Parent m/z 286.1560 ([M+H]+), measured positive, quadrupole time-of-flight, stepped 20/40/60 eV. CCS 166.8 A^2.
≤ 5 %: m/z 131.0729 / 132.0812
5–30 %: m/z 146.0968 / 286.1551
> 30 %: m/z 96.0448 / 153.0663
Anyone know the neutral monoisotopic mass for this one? 285.1477. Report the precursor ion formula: C16H20N3O2+. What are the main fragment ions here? 153.0663 C7H9N2O2+; 146.0968 C10H12N+. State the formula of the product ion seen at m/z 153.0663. C7H9N2O2+. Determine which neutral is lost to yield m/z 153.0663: C9H11N. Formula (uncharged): C16H19N3O2. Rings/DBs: 9. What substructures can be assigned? aniline nitrogen; benzene ring; pyrimidine. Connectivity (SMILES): CC1CN(Cc2cn(C)c(=O)n(C)c2=O)c2ccccc21.
